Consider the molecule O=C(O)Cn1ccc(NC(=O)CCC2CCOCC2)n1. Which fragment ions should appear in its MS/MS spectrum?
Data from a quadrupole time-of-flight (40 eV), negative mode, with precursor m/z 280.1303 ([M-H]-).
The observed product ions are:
dominant [>30%]	156.103
intermediate [5-30%]	95.087, 126.092, 138.092
